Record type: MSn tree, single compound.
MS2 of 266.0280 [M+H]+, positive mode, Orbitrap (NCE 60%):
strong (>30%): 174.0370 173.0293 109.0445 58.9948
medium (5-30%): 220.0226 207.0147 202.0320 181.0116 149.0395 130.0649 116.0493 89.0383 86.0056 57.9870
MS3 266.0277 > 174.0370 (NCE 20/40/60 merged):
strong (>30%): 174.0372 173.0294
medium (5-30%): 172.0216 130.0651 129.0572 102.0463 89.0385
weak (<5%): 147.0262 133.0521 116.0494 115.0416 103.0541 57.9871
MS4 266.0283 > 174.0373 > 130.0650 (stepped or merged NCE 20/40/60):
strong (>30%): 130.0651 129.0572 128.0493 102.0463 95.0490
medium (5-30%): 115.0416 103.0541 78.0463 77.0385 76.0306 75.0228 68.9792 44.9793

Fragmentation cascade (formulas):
C12H9FNO3S+ -(C2HFO3)-> C10H8NS+ -(CS)-> C9H8N+
Q: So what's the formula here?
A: C12H8FNO3S
Q: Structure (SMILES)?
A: O=C(O)c1cnc(C=Cc2ccc(O)c(F)c2)s1
